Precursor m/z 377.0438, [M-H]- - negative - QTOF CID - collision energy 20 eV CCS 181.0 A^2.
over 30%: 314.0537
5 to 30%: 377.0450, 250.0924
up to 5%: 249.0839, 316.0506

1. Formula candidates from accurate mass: C17H15FN2O3S2 (+0.7 ppm), C9H16F6N2O3S2 (+1.1 ppm), C13H16Cl2N4O5 (+3.4 ppm); 192 CHNOPSFCl formulas within 10 ppm
2. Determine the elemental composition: C17H15FN2O3S2
3. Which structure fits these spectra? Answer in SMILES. CS(=O)Cc1cccc(NS(=O)(=O)c2ccc(F)c3ncccc23)c1
